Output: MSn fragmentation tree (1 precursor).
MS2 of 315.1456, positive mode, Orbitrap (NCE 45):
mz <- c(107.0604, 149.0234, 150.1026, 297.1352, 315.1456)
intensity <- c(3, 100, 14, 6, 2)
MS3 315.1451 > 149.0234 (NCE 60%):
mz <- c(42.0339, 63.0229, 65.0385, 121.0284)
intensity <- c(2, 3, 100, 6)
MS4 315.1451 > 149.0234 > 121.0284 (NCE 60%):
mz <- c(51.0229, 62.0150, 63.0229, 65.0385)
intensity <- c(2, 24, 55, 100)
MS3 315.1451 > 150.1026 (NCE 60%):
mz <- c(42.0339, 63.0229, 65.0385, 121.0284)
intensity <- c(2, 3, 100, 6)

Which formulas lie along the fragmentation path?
C16H19N4O3+ -(C8H14N4)-> C8H5O3+ -(CO)-> C7H5O2+
C16H19N4O3+ -(C8H7NO3)-> C8H12N3+
Adduct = [M+H]+
Formula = C16H18N4O3
Smiles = Cc1cc(N(C)C)nc(CNC(=O)c2ccc3c(c2)OCO3)n1
